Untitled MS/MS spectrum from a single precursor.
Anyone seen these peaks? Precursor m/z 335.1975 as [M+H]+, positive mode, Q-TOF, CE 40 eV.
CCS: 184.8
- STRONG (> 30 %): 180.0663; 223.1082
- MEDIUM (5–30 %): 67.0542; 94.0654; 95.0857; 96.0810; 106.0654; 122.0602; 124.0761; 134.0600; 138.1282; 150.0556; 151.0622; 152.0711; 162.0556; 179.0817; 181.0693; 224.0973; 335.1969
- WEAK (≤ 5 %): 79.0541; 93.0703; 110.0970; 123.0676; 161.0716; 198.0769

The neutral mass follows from [M+H]+ as 335.1975 - 1.0073 = 334.1902 Da.
Entry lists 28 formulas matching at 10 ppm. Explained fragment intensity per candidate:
C11H26N8O2S +0.8 ppm, 77%
C18H26N2O4 +2.9 ppm, 88%
C16H28F2N2OS +3.5 ppm, 78%
C13H27ClN6O2 +5.5 ppm, 65%
C9H25F3N8S +8.2 ppm, 55%
Checked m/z 152.0711 again - fits C8H10NO2+ under C18H26N2O4, nothing fits under C16H28F2N2OS.
The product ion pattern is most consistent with C18H26N2O4 (mass error +2.9 ppm, RDBE 7).
Sub-formulas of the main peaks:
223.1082 C11H15N2O3+, loss of C7H12O
180.0663 C9H10NO3+, loss of C9H17NO
179.0817 C9H11N2O2+, loss of C9H16O2
152.0711 C8H10NO2+, loss of C10H17NO2
150.0556 C8H8NO2+, loss of C10H19NO2
124.0761 C7H10NO+, loss of C11H17NO3
106.0654 C7H8N+, loss of C11H19NO4
95.0857 C7H11+, loss of C11H16N2O4
94.0654 C6H8N+, loss of C12H19NO4
Note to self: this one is O=C(c1coc(C2CCOCC2)n1)N1CCOCC(C2CCC2)C1, C18H26N2O4.
